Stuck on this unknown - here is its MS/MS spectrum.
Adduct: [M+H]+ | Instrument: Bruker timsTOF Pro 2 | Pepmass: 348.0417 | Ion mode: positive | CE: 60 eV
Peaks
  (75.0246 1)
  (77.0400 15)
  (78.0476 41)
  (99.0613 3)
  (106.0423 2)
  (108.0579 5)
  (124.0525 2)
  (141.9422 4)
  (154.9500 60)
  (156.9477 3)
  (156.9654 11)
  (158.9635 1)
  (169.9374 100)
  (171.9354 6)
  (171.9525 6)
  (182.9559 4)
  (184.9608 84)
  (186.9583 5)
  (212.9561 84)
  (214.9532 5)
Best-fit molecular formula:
C14H16BrF2NO2
SMILES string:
COc1ccc(Br)c(C(=O)NCC2CCCC2(F)F)c1
Give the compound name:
2-bromo-N-[(2,2-difluorocyclopentyl)methyl]-5-methoxybenzamide
